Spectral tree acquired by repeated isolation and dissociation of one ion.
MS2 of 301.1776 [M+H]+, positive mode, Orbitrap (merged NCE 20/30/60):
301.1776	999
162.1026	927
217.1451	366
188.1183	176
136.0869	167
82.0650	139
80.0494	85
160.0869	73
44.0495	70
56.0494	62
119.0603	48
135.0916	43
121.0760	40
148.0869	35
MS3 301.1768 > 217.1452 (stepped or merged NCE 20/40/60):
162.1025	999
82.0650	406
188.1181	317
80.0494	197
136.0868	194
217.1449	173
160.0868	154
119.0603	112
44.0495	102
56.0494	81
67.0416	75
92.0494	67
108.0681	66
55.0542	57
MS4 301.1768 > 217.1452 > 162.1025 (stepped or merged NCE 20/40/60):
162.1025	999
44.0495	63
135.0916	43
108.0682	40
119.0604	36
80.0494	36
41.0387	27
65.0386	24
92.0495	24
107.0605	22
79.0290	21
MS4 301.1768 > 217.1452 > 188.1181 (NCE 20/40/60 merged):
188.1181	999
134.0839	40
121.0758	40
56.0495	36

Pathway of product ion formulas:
C15H21N6O+ -(C3H4N2O)-> C12H17N4+ -(C3H5N)-> C9H12N3+
C15H21N6O+ -(C3H4N2O)-> C12H17N4+ -(CH3N)-> C11H14N3+
Formula	C15H20N6O
Smiles	C1CN(Cc2noc(C)n2)CCN1c1ccc(C2CC2)nn1
